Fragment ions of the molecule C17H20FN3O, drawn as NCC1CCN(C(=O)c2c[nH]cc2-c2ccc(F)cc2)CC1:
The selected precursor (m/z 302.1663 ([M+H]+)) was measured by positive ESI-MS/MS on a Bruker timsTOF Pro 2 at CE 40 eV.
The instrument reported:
productMz = { 188.0512,160.0566,133.0456,115.1238,98.0974 };
int = { 1.00,0.32,0.18,0.07,0.68 };
ann = ["C11H7FNO+","C10H7FN+","","C6H15N2+","C6H12N+"]
CCS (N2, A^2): 170.3
